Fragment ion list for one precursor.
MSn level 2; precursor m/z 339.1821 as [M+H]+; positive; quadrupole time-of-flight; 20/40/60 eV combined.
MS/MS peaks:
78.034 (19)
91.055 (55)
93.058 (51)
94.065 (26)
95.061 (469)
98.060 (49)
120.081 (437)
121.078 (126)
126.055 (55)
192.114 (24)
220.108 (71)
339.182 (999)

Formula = C19H22N4O2
Name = 1-(4-methylphenyl)-5-oxo-N-{2-[(pyridin-4-yl)amino]ethyl}pyrrolidine-3-carboxamide
Smiles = C1(C(=O)NCCNc2ccncc2)CC(=O)N(c2ccc(C)cc2)C1
